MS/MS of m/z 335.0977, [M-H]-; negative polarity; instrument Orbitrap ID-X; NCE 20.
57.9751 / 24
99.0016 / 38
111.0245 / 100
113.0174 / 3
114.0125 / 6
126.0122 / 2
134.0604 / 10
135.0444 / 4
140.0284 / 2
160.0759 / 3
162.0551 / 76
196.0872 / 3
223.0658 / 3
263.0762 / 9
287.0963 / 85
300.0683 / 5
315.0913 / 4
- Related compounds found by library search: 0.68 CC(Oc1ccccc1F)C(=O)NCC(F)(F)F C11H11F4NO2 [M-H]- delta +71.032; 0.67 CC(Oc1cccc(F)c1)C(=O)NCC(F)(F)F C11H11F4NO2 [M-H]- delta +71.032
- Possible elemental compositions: C15H17FN4O2S (-1.9 ppm), C13H20O10 (-2.0 ppm), C23H13FN2 (-3.9 ppm), C14H22Cl2F4 (+4.5 ppm); 39 CHNOPSFCl formulas within 5 ppm
- MolecularFormula: C15H17FN4O2S
- Canonical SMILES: Cc1nnc(N2CC(NC(=O)C(C)Oc3ccccc3F)C2)s1
